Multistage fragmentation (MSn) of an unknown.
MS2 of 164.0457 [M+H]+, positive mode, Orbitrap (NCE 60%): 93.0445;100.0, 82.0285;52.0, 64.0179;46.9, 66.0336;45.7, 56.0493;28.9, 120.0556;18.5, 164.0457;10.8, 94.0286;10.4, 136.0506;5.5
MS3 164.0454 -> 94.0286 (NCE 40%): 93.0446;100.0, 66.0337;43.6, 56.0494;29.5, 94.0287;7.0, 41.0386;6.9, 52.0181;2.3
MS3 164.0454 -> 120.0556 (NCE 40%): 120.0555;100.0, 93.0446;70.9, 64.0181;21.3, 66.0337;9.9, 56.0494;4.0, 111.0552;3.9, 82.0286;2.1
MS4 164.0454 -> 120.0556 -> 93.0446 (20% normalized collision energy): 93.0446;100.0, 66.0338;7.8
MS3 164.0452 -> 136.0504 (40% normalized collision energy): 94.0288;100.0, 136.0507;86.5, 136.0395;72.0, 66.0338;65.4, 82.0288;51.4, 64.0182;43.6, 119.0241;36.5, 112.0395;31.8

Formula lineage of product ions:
C7H6N3O2+ -(CO2)-> C6H6N3+ -(CHN)-> C5H5N2+
C7H6N3O2+ -(CO)-> C6H6N3O+
From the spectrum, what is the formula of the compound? C7H5N3O2. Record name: [1,2,4]TRIAZOLO[4,3-A]PYRIDINE-5-CARBOXYLIC ACID. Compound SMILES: O=C(O)c1cccc2nncn12.
